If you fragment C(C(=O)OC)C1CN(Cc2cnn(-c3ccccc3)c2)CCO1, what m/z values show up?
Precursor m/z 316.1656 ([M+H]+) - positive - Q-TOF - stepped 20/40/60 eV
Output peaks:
strong	157.0767 [C10H9N2+]
medium	130.0658, 128.0502 [C9H6N+], 77.0396 [C6H5+]
weak	117.0580, 142.0531 [C9H6N2+], 104.0501, 103.0550, 156.0688 [C10H8N2+]
